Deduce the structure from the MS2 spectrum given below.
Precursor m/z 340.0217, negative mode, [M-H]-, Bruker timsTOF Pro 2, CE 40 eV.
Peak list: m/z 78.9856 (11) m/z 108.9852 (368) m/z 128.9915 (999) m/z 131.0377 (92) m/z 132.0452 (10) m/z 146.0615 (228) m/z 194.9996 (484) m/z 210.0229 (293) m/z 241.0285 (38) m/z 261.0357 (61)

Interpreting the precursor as [M-H]- gives M = 340.0217 + 1.0073, i.e. 341.0290 Da.
Accurate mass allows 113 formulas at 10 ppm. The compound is C15H13ClFNO3S (+0.3 ppm, 9 rings plus double bonds).
So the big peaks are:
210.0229 C9H8NO3S-, loss of C6H4ClF
131.0377 C8H5NO-, loss of C7H7ClFO2S
128.9915 C6H3ClF-, loss of C9H9NO3S
108.9852 C6H2Cl-, loss of C9H10FNO3S
Fragment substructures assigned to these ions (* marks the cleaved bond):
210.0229 *C(=O)Nc1cccc(CS(C)(=O)=O)c1
131.0377 *Cc1cccc(NC(*)=O)c1
128.9915 *c1ccc(Cl)cc1F
108.9852 *c1ccc(Cl)cc1*
Spectrum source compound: CS(=O)(=O)Cc1cccc(NC(=O)c2ccc(Cl)cc2F)c1, C15H13ClFNO3S.
